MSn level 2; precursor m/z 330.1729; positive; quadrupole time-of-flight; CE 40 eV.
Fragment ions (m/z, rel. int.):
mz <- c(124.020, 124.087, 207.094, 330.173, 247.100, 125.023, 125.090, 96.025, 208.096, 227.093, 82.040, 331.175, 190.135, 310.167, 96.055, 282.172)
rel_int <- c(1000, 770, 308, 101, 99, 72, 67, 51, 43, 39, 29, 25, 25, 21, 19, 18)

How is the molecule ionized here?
[M+H]+
Exact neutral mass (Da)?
329.1652
Propose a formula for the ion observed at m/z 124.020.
C6H3FNO+
What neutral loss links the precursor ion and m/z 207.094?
C6H9N3
What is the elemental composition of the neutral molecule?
C17H20FN5O
Identify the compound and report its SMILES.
O=C(c1ccncc1F)N1CCCCC1c1nnc2n1CCCC2
